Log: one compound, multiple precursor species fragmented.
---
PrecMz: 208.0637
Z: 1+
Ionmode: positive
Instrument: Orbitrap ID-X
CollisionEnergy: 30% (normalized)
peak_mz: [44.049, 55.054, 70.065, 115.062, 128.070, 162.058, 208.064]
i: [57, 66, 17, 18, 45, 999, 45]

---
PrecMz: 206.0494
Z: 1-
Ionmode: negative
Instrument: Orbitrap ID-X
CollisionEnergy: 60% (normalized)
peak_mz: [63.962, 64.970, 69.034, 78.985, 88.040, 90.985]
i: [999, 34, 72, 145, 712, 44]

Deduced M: 207.0564 from 208.0637 as [M+H]+; 207.0567 from 206.0494 as [M-H]-.
formula	C7H13NO4S
fragments	from the [M-H]- precursor, 90.985 C2H3O2S-; 88.040 C3H6NO2-; 78.985 CH3O2S-; 69.034 C4H5O-; 63.962 O2S-
smiles	CN(CC(=O)O)C1CCS(=O)(=O)C1
